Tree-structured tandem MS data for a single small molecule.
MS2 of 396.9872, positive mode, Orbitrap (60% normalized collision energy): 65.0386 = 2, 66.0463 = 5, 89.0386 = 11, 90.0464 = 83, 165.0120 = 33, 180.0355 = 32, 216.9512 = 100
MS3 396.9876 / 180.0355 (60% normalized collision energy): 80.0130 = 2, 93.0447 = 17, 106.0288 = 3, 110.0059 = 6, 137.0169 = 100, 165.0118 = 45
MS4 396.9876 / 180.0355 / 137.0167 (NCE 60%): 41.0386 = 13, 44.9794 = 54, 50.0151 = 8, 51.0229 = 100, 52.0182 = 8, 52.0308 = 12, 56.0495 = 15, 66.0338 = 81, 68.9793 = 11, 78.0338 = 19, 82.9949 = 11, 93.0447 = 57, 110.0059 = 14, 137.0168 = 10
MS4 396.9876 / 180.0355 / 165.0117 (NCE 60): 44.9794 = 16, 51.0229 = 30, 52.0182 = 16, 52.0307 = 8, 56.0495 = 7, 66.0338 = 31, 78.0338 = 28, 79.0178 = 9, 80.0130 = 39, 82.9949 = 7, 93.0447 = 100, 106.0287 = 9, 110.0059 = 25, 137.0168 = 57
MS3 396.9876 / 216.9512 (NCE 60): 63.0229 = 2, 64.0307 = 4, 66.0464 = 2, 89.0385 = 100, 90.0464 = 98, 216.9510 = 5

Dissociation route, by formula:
C15H14IN2OS+, minus C7H6I gives C8H8N2OS+, minus C2H3O gives C6H5N2S+
C15H14IN2OS+, minus C7H6I gives C8H8N2OS+, minus CH3 gives C7H5N2OS+
C15H14IN2OS+, minus C8H8N2OS gives C7H6I+
1. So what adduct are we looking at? [M+H]+
2. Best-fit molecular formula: C15H13IN2OS
3. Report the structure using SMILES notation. COc1ccc2nc(SCc3cccc(I)c3)[nH]c2c1
4. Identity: 2-{[(3-IODOPHENYL)METHYL]SULFANYL}-5-METHOXY-1H-1,3-BENZODIAZOLE
